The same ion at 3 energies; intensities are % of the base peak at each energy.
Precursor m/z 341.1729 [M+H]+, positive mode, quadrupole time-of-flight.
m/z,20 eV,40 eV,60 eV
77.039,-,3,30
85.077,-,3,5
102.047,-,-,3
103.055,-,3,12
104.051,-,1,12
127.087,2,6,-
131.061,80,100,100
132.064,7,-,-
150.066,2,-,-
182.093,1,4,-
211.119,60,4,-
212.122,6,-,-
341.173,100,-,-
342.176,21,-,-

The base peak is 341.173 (C17H21N6O2+) when the collision energy is low and 131.061 (C8H7N2+) when it is high.
1. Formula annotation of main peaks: 211.119 C9H15N4O2+, 131.061 C8H7N2+, 77.039 C6H5+
2. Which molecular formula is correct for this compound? C17H20N6O2
3. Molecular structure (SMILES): CC(=O)NC1(c2nc(C)no2)CCN(Cc2ccc3cn[nH]c3c2)C1
